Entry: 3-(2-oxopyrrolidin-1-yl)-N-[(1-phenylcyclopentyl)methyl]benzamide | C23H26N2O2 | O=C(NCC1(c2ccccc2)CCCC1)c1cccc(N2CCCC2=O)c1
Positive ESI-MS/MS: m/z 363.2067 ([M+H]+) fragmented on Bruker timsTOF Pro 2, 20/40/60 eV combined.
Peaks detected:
81.070 (42)
91.054 (460)
117.070 (58)
132.045 (46)
160.076 (364)
188.071 (1000)
205.098 (137)
363.208 (622)
